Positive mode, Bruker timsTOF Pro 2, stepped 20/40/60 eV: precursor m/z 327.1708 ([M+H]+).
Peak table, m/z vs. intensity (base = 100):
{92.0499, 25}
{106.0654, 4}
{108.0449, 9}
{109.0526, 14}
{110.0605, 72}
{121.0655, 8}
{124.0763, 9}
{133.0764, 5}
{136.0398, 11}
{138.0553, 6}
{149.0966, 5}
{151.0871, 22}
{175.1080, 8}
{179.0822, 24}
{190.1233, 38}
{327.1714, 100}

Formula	C19H22N2O3
Smiles	COc1ccc2c(c1)CC(C)N(C(=O)c1cc(C)nc(O)c1)C2C
